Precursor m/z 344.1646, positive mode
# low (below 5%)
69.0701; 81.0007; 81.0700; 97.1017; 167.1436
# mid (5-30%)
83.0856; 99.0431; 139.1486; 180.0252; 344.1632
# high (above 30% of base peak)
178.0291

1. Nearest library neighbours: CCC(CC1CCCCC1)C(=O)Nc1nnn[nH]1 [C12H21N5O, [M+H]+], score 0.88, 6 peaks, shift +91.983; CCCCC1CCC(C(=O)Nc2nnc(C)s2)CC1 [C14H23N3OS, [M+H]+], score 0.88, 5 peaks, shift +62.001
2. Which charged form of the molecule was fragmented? [M+H]+
3. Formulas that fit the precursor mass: C15H25N3O4S (+2.2 ppm), C13H27FNO6P (+3.8 ppm), C13H22FN7OS (-5.1 ppm), C16H26FN3S2 (+6.1 ppm), C20H25NO2S (-9.5 ppm); 51 CHNOPSFCl formulas within 10 ppm
4. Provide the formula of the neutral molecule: C15H25N3O4S
5. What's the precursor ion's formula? C15H26N3O4S+
6. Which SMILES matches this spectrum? CC(C)(C)C1CCC(C(=O)Nc2nc(CS(C)(=O)=O)no2)CC1
7. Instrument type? Bruker timsTOF Pro 2
8. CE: 20/40/60 eV combined
9. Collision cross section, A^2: 189.8
